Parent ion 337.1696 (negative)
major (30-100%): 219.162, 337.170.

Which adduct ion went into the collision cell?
[M-H]-
Exact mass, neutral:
338.1776
Candidate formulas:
C16H26N4O2S (-2.3 ppm), C17H32Cl2O2 (-3.1 ppm), C16H23F5N2 (-3.7 ppm), C13H27FN4O3S (-5.7 ppm); 39 CHNOPSFCl formulas within 10 ppm
Determine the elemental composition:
C16H26N4O2S
Assign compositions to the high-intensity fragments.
219.162 C12H19N4-
Report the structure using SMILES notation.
C=CCCS(=O)(=O)N1CC(c2nc(C(C)C)n[nH]2)C(C2CC2)C1
Which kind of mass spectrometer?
Bruker timsTOF Pro 2
Which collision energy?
20 eV
CCS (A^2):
191.3
